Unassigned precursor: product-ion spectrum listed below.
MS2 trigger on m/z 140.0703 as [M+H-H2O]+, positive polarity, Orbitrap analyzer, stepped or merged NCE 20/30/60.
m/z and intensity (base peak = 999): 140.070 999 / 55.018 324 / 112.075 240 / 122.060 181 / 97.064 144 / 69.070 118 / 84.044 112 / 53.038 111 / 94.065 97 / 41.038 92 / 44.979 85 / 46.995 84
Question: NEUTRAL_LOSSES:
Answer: H2O (water) to 122.060; CO (carbon monoxide) to 112.075
Question: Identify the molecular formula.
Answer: C7H11NO3
Question: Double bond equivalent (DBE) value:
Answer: 3
Question: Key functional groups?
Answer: carboxylic acid; lactam
Question: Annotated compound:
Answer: 3-(5-oxopyrrolidin-2-yl)propanoic acid
Question: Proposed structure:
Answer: O=C(O)CCC1CCC(=O)N1
